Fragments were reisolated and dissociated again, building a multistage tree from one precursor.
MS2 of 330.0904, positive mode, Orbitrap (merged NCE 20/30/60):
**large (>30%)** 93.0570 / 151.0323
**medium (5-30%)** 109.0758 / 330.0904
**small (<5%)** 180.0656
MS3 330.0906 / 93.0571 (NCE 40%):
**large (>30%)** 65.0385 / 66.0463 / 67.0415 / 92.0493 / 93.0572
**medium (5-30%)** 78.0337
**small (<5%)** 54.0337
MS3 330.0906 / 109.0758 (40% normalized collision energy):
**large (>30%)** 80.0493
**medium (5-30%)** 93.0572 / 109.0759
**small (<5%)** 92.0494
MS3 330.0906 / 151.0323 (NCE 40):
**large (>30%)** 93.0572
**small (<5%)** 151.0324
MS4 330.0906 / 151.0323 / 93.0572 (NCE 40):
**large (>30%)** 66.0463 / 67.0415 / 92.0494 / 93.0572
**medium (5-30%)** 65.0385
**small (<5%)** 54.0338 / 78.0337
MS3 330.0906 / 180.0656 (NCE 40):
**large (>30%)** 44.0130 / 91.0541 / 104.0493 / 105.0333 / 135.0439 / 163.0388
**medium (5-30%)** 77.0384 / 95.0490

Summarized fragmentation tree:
C16H16N3O3S+, minus C10H9N2O3S gives C6H7N+
C16H16N3O3S+, minus C10H7NO3S gives C6H9N2+
C16H16N3O3S+, minus C9H9NO3 gives C7H7N2S+, minus CNS gives C6H7N+
C16H16N3O3S+, minus C7H6N2S gives C9H10NO3+
{"adduct": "[M+H]+", "formula": "C16H15N3O3S", "smiles": "c1cncc(CNC(=S)NC(=O)c2cccc(C(=O)OC)c2)c1", "name": "methyl 3-{[(pyridin-3-ylmethyl)carbamothioyl]carbamoyl}benzoate"}
